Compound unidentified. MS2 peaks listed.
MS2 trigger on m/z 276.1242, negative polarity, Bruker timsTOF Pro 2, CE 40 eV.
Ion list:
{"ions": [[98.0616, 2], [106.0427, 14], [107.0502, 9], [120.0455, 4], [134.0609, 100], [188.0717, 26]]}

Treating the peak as [M-H]- leaves a neutral of 276.1242 + 1.0073 = 277.1315 Da.
Accurate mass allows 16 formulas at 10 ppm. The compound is C15H19NO4 (+0.2 ppm, 7 rings plus double bonds).
Working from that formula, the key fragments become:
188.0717 C11H10NO2-, loss of C4H8O2
134.0609 C8H8NO-, loss of C7H10O3
120.0455 C7H6NO-, loss of C8H12O3
107.0502 C7H7O-, loss of C8H11NO3
106.0427 C7H6O-, loss of C8H12NO3
Which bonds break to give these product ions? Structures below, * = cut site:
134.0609 *Oc1ccccc1CN(*)C
Final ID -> CCOc1ccccc1CN(C)C(=O)C1(C(=O)O)CC1 | C15H19NO4
